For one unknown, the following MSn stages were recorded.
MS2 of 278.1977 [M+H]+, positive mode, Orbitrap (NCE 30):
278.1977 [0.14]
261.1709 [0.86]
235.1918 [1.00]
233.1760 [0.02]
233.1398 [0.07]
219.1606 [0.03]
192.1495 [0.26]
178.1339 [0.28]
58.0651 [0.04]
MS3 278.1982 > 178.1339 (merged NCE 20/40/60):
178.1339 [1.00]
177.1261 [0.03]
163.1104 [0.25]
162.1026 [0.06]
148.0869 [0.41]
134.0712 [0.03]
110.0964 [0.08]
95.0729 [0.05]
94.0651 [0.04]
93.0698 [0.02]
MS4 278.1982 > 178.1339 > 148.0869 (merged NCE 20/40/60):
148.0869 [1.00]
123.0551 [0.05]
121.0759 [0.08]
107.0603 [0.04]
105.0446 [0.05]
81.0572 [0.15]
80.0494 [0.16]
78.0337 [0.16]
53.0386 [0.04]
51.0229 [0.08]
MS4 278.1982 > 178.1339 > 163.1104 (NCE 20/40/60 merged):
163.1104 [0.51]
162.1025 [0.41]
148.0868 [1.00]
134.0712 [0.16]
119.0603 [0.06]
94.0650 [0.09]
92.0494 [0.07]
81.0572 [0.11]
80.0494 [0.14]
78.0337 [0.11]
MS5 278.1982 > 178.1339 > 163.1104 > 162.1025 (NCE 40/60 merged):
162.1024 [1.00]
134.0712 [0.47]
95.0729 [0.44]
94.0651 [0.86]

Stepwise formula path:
C14H24N5O+ -(C4H8N2O)-> C10H16N3+ -(C2H6)-> C8H10N3+
C14H24N5O+ -(C4H8N2O)-> C10H16N3+ -(CH3)-> C9H13N3+ -(H)-> C9H12N3+
Q: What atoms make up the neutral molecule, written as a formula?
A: C14H23N5O
Q: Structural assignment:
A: CC(C)(C)c1ccnc(N2CCCN(C(N)=O)CC2)n1
